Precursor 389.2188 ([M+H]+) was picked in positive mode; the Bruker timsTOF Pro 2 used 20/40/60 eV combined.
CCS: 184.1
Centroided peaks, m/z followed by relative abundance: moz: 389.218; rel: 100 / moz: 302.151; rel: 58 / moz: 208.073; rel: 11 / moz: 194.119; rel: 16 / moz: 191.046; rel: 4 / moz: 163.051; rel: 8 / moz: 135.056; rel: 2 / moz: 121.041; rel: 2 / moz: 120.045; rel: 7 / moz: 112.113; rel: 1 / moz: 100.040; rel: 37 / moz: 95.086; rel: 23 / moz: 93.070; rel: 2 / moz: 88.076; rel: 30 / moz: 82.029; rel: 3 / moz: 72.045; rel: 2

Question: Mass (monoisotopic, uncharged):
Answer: 388.2111
Question: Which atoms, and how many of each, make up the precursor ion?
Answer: C20H29N4O4+
Question: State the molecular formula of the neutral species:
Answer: C20H28N4O4
Question: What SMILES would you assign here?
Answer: O=C(CCc1nc(-c2ccco2)no1)NCC1(N2CCOCC2)CCCCC1
